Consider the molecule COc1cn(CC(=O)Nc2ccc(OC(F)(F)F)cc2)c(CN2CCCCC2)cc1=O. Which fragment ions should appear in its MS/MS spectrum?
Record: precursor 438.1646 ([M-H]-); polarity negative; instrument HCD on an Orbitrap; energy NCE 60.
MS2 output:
84.9900;27% CF3O-|109.0162;4%|122.0240;24% C6H4NO2-|123.0318;4% C6H5NO2-|124.0395;5% C6H6NO2-|136.0397;10% C7H6NO2-|138.0553;11% C7H8NO2-|162.0187;61% C8H4NO3-|176.0318;15%|177.0423;5% C9H7NO3-|191.1178;4% C11H15N2O-|205.0971;4% C11H13N2O2-|206.1049;100% C11H14N2O2-|221.1283;31% C12H17N2O2-|246.0998;50% C13H14N2O3-|261.1232;4%
